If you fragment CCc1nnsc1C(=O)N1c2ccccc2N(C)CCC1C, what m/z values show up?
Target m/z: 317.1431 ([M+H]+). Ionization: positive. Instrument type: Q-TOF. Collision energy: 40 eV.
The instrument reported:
92.050 (3), 113.007 (2), 133.077 (62), 147.092 (3), 149.072 (4), 159.057 (3), 161.072 (100), 175.088 (19), 175.124 (2), 176.132 (3), 177.049 (2), 203.119 (4), 317.144 (4)
